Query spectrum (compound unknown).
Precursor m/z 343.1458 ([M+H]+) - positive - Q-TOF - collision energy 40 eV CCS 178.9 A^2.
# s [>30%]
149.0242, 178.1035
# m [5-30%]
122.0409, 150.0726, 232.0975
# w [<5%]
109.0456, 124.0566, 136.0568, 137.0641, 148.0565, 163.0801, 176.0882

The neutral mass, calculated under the [M+H]+ assumption, is 343.1458 - 1.0073 = 342.1385 Da.
10 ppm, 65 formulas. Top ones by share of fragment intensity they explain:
C19H19FN2O3 +1.6 ppm, 95%
C16H20F2N2O4 -1.7 ppm, 95%
C17H21F3N2S +2.2 ppm, 95%
C9H20F2N8O2S -3.7 ppm, 80%
No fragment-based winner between C19H19FN2O3 and C16H20F2N2O4; C19H19FN2O3 is assigned (+1.6 ppm, RDBE 11).
Peak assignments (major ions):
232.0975 C13H14NO3+, loss of C6H6FN
178.1035 C11H13FN+, loss of C8H7NO3
176.0882 C11H11FN+, loss of C8H9NO3
150.0726 C9H9FN+, loss of C10H11NO3
149.0242 C8H5O3+, loss of C11H15FN2
136.0568 C8H7FN+, loss of C11H13NO3
124.0566 C7H7FN+, loss of C12H13NO3
122.0409 C7H5FN+, loss of C12H15NO3
Proposed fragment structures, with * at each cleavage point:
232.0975 *CCCC(C*)NC(=O)c1cccc2c1OCO2
178.1035 *C1CCCN(c2ccccc2F)C1
176.0882 *C1CCCN(c2ccccc2F)C1
149.0242 *C(=O)c1cccc2c1OCO2
Annotation: O=C(NC1CCCN(c2ccccc2F)C1)c1cccc2c1OCO2, C19H19FN2O3
